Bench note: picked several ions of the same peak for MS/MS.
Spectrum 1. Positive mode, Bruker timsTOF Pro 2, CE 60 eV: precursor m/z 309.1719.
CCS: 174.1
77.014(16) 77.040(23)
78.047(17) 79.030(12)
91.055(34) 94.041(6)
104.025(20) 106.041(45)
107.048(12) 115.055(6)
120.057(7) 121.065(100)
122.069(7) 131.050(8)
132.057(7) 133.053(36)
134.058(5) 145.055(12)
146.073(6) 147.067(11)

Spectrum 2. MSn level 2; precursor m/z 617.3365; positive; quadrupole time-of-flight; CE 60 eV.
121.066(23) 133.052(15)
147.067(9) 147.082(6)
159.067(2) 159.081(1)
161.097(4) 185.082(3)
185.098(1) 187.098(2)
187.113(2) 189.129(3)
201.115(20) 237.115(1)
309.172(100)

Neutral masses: 308.1646 from 309.1719 as [M+H]+, 308.1646 from 617.3365 as [2M+H]+.
Formula	C18H20N4O
Fragments	from the [M+H]+ precursor, 133.053 C6H5N4+; 121.065 C8H9O+; 106.041 C5H4N3+; 91.055 C7H7+; 77.040 C6H5+
Smiles	COc1ccc(CC2CCN(c3cnc(C#N)cn3)CC2)cc1
